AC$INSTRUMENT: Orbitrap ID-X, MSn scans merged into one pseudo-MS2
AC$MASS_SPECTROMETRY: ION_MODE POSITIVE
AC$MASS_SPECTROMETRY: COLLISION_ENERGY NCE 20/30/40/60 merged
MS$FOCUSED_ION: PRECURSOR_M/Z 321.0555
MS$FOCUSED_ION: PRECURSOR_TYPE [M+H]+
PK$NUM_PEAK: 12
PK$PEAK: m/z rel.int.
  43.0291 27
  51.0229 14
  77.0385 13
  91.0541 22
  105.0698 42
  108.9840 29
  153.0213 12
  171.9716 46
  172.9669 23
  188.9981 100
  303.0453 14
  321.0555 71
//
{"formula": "C16H14Cl2N2O", "groups": "amide; benzene ring; aryl chloride", "smiles": "c1ccccc1CCC(=O)NN=Cc1cccc(Cl)c1Cl"}
